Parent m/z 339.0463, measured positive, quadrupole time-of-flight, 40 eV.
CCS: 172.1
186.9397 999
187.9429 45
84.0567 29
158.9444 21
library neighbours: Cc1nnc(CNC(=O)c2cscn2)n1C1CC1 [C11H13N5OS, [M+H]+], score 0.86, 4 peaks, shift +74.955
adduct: [M+H]+
formula: C13H15BrN4O2
precursor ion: C13H16BrN4O2+
fragments: 186.9397 C6H4BrO2+
smiles: Cc1oc(Br)cc1C(=O)N1CCCC1c1nncn1C
